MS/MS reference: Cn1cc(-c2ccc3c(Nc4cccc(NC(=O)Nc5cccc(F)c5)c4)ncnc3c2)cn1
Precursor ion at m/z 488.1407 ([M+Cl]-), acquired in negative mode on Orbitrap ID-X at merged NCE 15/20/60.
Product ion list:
Ion m/z | Relative intensity | assignment
452.1620 | 1000 | C25H19FN7O-
315.1349 | 480 | C18H15N6-
224.0932 | 254 | C12H10N5-
341.1139 | 95 | 
273.1009 | 51 | 
313.1190 | 41 | 
110.0406 | 38 | C6H5FN-
299.1039 | 37 | C17H11N6-
